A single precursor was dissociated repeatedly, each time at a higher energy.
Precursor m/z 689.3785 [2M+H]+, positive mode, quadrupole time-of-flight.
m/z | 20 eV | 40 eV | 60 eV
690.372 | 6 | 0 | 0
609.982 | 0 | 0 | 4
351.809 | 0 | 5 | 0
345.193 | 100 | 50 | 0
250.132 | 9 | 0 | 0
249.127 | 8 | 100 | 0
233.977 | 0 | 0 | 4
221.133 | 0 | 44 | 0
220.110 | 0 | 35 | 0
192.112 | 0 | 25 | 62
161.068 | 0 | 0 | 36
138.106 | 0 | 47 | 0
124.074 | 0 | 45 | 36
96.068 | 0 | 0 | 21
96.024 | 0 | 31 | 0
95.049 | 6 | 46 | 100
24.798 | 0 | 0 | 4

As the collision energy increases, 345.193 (C18H25N4O3+) gives way to 95.049 (C6H7O+) as the dominant ion.
fragments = 345.193 C18H25N4O3+; 192.112 C10H14N3O+; 124.074 C7H10NO+; 96.068 C5H8N2+; 95.049 C6H7O+
formula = C18H24N4O3
smiles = Cc1ccoc1CN(C)C(=O)C1CC(=O)N(C)C1c1cnn(C)c1C
